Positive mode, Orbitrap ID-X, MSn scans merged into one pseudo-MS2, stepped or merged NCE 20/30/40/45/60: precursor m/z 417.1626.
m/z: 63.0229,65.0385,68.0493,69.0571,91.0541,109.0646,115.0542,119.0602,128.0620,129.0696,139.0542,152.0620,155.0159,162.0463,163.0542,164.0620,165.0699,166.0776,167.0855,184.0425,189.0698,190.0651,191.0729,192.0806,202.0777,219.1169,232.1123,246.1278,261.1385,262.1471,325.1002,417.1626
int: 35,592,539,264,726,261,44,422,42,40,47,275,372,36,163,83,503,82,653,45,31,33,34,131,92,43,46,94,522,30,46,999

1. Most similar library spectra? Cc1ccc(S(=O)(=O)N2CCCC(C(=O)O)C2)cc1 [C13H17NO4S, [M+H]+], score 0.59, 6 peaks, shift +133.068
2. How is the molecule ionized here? [M+H]+
3. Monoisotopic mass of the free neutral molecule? 416.1558
4. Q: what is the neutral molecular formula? C25H24N2O2S
5. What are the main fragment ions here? 167.0855 C13H11+; 91.0541 C7H7+; 68.0493 C4H6N+
6. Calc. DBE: 15
7. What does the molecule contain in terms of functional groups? nitrile; sulfonamide; benzene ring; pyrrolidine
8. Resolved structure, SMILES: Cc1ccc(S(=O)(=O)N2CCC(C(C#N)(c3ccccc3)c3ccccc3)C2)cc1
